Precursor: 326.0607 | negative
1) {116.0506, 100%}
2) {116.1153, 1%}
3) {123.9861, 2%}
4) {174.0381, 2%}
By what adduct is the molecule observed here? [M-H]-
Candidate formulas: C16H13N3O3S (+0.7 ppm), C24H9NO (-1.3 ppm), C11H8F3N7O2 (-3.6 ppm), C10H16Cl2FN5O2 (+4.5 ppm), C9H10FN9O2S (+5.4 ppm); 76 CHNOPSFCl formulas within 10 ppm
Assigned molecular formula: C16H13N3O3S
Top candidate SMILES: COC(=O)c1cc(C(=O)Nc2ccsc2)n(-c2ccccc2)n1
MS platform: Bruker timsTOF Pro 2
Which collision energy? 40 eV
CCS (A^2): 180.3
